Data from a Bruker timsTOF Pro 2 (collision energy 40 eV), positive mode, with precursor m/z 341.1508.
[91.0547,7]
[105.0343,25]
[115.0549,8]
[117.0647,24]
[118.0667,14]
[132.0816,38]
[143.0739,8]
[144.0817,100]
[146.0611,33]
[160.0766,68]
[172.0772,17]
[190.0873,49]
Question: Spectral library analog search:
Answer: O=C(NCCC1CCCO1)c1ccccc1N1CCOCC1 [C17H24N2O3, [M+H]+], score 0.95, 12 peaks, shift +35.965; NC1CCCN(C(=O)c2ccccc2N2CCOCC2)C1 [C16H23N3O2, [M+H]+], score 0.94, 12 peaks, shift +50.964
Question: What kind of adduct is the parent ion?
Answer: [M+H]+
Question: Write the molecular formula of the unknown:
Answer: C19H20N2O4
Question: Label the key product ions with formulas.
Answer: 190.0873 C11H12NO2+, 160.0766 C10H10NO+, 146.0611 C9H8NO+, 144.0817 C10H10N+, 132.0816 C9H10N+
Question: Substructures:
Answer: carboxylic acid; amide; aniline nitrogen; benzene ring; morpholine
Question: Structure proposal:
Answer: O=C(O)c1ccc(CNC(=O)c2ccccc2N2CCOCC2)cc1
